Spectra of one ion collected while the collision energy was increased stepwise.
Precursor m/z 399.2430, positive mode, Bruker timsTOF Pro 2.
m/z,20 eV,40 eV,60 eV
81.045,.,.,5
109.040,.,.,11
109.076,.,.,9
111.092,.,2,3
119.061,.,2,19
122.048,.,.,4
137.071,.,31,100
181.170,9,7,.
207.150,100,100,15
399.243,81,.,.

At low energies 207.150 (C12H19N2O+) dominates the spectrum; 137.071 (C7H9N2O+) does so at high energies.
Question: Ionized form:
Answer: [M+H]+
Question: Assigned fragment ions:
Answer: 207.150 C12H19N2O+; 137.071 C7H9N2O+; 119.061 C7H7N2+
Question: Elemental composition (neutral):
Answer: C19H34N4O3S
Question: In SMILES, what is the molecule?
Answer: CC(C)CCn1ncc(C(=O)NCC2CCN(S(C)(=O)=O)CC2)c1C(C)C
Question: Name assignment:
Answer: N-[(1-methanesulfonylpiperidin-4-yl)methyl]-1-(3-methylbutyl)-5-(propan-2-yl)-1H-pyrazole-4-carboxamide
